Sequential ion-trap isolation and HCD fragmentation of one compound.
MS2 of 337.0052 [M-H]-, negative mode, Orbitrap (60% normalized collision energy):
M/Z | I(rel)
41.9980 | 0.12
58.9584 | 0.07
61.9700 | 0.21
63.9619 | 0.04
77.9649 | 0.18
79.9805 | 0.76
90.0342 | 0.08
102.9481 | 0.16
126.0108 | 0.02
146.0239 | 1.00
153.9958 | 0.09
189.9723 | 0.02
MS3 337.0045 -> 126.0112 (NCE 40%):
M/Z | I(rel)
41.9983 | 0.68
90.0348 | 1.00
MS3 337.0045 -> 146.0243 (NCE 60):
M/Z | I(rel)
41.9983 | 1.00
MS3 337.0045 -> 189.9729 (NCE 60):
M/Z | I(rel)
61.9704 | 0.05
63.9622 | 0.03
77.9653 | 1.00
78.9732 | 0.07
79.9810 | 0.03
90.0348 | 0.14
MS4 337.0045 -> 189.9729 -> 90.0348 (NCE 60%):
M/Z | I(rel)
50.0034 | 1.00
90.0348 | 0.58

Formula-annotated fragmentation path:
C14H10ClN2O4S- -(C8H5NO4S)-> C6H5ClN-
C14H10ClN2O4S- -(C6H6ClNO2S)-> C8H4NO2-
C14H10ClN2O4S- -(C8H5NO2)-> C6H5ClNO2S- -(ClHO2S)-> C6H4N-
Formula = C14H11ClN2O4S
Class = Organoheterocyclic compounds > Isoindoles and derivatives > Isoindolines
Name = chlorthalidone
Smiles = NS(=O)(=O)c1cc(C2(O)NC(=O)c3ccccc32)ccc1Cl
